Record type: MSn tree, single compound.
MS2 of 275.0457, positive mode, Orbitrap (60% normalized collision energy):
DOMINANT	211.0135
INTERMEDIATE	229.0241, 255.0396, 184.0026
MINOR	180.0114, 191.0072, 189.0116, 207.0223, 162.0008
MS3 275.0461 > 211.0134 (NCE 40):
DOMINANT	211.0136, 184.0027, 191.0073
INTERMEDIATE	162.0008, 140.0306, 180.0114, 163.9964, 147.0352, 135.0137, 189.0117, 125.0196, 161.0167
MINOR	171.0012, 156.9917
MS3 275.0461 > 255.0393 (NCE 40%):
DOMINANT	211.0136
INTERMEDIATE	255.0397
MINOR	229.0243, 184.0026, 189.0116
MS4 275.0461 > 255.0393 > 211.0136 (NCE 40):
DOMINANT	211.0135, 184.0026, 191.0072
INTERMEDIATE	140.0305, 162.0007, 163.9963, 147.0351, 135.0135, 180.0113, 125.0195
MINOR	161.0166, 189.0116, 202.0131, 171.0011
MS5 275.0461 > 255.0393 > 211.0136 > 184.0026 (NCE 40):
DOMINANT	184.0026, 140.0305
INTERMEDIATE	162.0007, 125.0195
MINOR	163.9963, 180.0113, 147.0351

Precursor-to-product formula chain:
C11H10F3N2OS+ -(C2H5FO)-> C9H5F2N2S+
C11H10F3N2OS+ -(FH)-> C11H9F2N2OS+ -(C2H4O)-> C9H5F2N2S+ -(CHN)-> C8H4F2NS+
- Which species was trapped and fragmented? [M+H]+
- Suggest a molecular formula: C11H9F3N2OS
- Common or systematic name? 1-(4-(trifluoromethyl)benzo[d]thiazol-2-yl)azetidin-3-ol
- Identify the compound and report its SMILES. OC1CN(c2nc3c(C(F)(F)F)cccc3s2)C1
